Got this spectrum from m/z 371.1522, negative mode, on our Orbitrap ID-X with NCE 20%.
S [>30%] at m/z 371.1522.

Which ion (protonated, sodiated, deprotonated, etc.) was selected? [M-H]-
Anyone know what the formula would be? C19H21FN4O3
Ion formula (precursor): C19H20FN4O3-
Degree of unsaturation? 11
What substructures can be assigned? tertiary amine; urea; benzene ring; pyridine; piperazine; morpholine; aryl fluoride
Structural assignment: O=C(Nc1ccc(Oc2ccc(F)cc2)nc1)N1CCN2CCOCC2C1
